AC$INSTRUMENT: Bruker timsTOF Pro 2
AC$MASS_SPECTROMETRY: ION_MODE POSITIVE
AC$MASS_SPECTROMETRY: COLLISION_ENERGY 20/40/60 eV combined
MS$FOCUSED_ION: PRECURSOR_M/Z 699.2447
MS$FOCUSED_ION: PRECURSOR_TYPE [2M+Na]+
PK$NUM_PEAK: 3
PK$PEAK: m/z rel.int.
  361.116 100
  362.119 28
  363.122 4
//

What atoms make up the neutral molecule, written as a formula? C19H18N2O4. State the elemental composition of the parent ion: C38H36N4NaO8+.
